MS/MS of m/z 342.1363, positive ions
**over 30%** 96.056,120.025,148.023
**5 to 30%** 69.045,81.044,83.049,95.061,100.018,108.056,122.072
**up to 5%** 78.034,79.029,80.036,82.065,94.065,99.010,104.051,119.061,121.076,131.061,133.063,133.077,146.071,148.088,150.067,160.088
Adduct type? [M+H]+. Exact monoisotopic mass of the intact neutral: 341.1288. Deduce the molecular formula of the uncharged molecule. C17H16FN5O2. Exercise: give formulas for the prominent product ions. 120.025 C7H3FN+, 108.056 C5H6N3+, 96.056 C4H6N3+. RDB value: 12. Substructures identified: amide; nitrile; benzene ring; pyrimidine; aryl fluoride. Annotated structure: N#Cc1cc(C(=O)NC2CCOCC2Nc2ccncn2)ccc1F. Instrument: Bruker timsTOF Pro 2. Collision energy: 60 eV. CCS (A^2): 186.0.
